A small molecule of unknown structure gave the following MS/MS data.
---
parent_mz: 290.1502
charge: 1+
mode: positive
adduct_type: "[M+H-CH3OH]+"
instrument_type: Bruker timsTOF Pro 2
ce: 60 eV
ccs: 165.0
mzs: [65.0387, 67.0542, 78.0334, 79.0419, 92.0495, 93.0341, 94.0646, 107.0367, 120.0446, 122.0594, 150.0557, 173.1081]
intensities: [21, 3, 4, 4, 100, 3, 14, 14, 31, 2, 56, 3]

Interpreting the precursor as [M+H-CH3OH]+ gives M = 290.1502 + 31.0189, i.e. 321.1691 Da.
10 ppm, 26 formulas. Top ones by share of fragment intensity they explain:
C16H23N3O4 +0.9 ppm, 100%
C10H24N7O3P +4.1 ppm, 100%
C12H19N9O2 +9.2 ppm, 100%
Candidates C16H23N3O4 and C12H19N9O2 explain the spectrum equally; C16H23N3O4 is correct (+0.9 ppm, RDBE 7).
Main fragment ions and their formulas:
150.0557 C8H8NO2+, loss of C7H12N2O
120.0446 C7H6NO+, loss of C8H14N2O2
107.0367 C6H5NO+, loss of C9H15N2O2
94.0646 C6H8N+, loss of C9H12N2O3
92.0495 C6H6N+, loss of C9H14N2O3
79.0419 C5H5N+, loss of C10H15N2O3
78.0334 C5H4N+, loss of C10H16N2O3
67.0542 C5H7+, loss of C10H13N3O3
65.0387 C5H5+, loss of C10H15N3O3
Confirmed: CNC(=O)C1(COC)CCCN1C(=O)c1ccc(C)nc1OC (C16H23N3O4).
